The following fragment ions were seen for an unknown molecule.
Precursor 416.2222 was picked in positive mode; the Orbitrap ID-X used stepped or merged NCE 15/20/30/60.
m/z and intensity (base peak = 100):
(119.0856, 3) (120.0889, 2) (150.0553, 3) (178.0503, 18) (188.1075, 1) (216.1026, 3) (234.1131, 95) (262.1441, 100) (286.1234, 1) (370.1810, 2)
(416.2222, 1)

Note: [M+H]+ assumed; M = 416.2222 - 1.0073 = 415.2149 Da.
Q: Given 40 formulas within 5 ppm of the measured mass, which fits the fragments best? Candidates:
C18H31FN5O3P +0.2 ppm, 99%
C27H29NO3 +0.4 ppm, 99%
C17H27F2N7O3 +1.4 ppm, 99%
Equal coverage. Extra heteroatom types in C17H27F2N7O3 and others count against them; C27H29NO3 stands (+0.4 ppm, RDBE 14).
Top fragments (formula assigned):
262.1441 C15H20NO3+, loss of C12H10
234.1131 C13H16NO3+, loss of C14H14
216.1026 C13H14NO2+, loss of C14H16O
178.0503 C9H8NO3+, loss of C18H22
150.0553 C8H8NO2+, loss of C19H22O
Compound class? Organoheterocyclic compounds > Quinolines and derivatives > Phenylquinolines
Record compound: ITD-1 [C27H29NO3] CCOC(=O)C1=C(C)NC2=C(C(=O)CC(C)(C)C2)C1c1ccc(-c2ccccc2)cc1
